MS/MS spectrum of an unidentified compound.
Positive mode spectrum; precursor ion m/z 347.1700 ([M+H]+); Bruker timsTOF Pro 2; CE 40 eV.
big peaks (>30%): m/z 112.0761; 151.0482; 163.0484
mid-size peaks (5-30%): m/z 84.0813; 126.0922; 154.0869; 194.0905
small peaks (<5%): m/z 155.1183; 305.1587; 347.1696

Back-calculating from [M+H]+, 347.1700 - 1.0073 yields a neutral mass of 346.1627 Da.
formula_candidates=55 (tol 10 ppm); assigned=C15H21F3N4O2; error=+3.1 ppm; rdbe=6
Key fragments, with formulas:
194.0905 C7H11F3N3+, loss of C8H11NO2
163.0484 C6H6F3N2+, loss of C9H16N2O2
151.0482 C5H6F3N2+, loss of C10H16N2O2
112.0761 C6H10NO+, loss of C9H12F3N3O
84.0813 C5H10N+, loss of C10H12F3N3O2; tetrahydropyridinium (piperidine type)
Candidate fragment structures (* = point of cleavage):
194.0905 *N(C)Cc1nccn1CC(F)(F)F
163.0484 *Cc1nccn1CC(F)(F)F
151.0482 *c1nccn1CC(F)(F)F
84.0813 *C1CCCN(*)C1
Output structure O=C(C1CCCN(C(C)=O)C1)N(C)Cc1nccn1CC(F)(F)F, formula C15H21F3N4O2.
